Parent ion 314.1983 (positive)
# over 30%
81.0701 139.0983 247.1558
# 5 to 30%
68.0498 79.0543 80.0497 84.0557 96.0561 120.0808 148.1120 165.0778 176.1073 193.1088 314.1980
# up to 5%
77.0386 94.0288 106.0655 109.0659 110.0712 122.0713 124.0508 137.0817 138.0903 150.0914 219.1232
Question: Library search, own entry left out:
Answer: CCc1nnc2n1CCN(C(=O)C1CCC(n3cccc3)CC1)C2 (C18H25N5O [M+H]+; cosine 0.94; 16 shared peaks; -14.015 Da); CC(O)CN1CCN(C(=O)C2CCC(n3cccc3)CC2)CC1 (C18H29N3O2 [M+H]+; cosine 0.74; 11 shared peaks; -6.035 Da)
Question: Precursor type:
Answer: [M+H]+
Question: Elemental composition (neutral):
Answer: C17H23N5O
Question: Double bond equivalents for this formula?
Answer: 9
Question: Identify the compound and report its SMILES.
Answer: Cc1nnc2n1CCN(C(=O)C1CCC(n3cccc3)CC1)C2
Question: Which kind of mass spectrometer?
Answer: Bruker timsTOF Pro 2
Question: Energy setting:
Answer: 40 eV
Question: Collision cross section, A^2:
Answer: 169.8
